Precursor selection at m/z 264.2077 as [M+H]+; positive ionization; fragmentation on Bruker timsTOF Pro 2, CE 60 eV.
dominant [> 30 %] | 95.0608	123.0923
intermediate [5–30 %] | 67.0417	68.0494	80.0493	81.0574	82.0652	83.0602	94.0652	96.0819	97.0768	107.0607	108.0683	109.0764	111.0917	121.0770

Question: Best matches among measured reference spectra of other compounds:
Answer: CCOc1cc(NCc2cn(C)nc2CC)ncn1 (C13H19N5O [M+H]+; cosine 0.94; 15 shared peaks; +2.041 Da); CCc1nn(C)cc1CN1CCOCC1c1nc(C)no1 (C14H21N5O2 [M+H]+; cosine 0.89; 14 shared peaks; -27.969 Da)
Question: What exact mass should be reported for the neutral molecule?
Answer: 263.1998
Question: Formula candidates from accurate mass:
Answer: C12H26FN3O2 (-1.8 ppm), C15H25N3O (+2.5 ppm), C13H30NO2P (-3.8 ppm), C14H30ClNO (-4.4 ppm), C8H22FN9 (+8.4 ppm)
Question: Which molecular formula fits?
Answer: C15H25N3O
Question: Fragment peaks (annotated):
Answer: 123.0923 C7H11N2+; 95.0608 C5H7N2+; 83.0602 C4H7N2+; 82.0652 C5H8N+; 80.0493 C5H6N+
Question: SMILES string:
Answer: C1CCC1C(C)(C)C(=O)NCc1cn(C)nc1CC
